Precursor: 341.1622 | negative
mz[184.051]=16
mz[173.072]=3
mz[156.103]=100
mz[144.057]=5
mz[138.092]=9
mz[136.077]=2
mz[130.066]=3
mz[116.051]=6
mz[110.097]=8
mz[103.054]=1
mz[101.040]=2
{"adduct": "[M-H]-", "candidate_formulas": "C18H22N4O3 (+0.8 ppm), C16H24F2N4S (+1.5 ppm), C18H30O2S2 (+2.2 ppm), C17H27ClN2O3 (-4.5 ppm), C16H19FN8 (-6.4 ppm); 49 CHNOPSFCl formulas within 10 ppm", "formula": "C18H22N4O3", "rdbe": "10", "smiles": "O=C(O)CCC1CCCCN1C(=O)Cn1cc(-c2ccccc2)nn1", "instrument": "Bruker timsTOF Pro 2", "collision_energy": "40 eV", "ccs": "181.8"}
